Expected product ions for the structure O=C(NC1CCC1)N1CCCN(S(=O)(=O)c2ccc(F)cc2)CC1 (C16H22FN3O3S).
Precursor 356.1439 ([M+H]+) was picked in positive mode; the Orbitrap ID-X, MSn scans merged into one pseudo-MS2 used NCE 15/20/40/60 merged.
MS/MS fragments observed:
strong (>30%): 99.0916 [C5H11N2+] 259.0911 [C11H16FN2O2S+]
medium (5-30%): 44.0495 [C2H6N+] 58.0651 [C3H8N+] 68.0494 [C4H6N+] 69.0572 [C4H7N+] 70.0650 [C4H8N+] 158.9910 [C6H4FO2S+]
